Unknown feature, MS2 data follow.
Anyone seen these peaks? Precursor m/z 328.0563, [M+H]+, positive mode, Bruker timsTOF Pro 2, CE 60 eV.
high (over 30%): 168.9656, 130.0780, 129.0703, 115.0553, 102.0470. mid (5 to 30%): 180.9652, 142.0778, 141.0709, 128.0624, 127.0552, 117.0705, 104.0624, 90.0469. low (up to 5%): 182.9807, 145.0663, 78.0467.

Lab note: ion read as [M+H]+, so M = 328.0563 - 1.0073 = 327.0490 Da.
Elemental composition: C14H18BrNO3, +6.2 ppm, RDBE 6.
Which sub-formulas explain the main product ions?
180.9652 C8H6Br+, loss of C6H13NO3
168.9656 C7H6Br+, loss of C7H13NO3
142.0778 C11H10+, loss of C3H9BrNO3
141.0709 C11H9+, loss of C3H10BrNO3
130.0780 C10H10+, loss of C4H9BrNO3
129.0703 C10H9+, loss of C4H10BrNO3
Output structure O=C(NCCO)C1(c2cccc(Br)c2)CCOCC1, formula C14H18BrNO3.
